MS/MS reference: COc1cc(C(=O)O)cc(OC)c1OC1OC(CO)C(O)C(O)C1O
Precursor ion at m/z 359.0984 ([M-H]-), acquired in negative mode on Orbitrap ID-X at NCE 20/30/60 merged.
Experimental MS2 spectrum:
strong (>30%): 138.0314 197.0446
medium (5-30%): 123.0081 153.0549 166.9977 182.0212
weak (<5%): 359.0974
